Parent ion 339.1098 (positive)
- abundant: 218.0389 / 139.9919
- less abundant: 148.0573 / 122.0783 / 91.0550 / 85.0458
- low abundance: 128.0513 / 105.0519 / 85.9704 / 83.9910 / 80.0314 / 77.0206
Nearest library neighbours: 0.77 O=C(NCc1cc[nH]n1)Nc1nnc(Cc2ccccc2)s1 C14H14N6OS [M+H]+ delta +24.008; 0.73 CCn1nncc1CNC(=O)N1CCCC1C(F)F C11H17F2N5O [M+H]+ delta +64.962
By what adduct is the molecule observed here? [M+H]+
Formula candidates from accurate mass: C14H15FN4O5 (-0.4 ppm), C10H20ClN6O3P (+0.7 ppm), C15H16F2N4OS (+3.7 ppm), C8H17F3N4O7 (-7.1 ppm), C9H21F3N4O2S2 (-9.7 ppm); 82 CHNOPSFCl formulas within 10 ppm
Molecular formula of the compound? C15H16F2N4OS
Determine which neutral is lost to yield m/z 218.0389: C5H9F2N
SMILES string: O=C(Nc1nnc(Cc2ccccc2)s1)N1CCCC1C(F)F
Instrument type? Bruker timsTOF Pro 2
Energy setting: 40 eV
CCS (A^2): 177.9
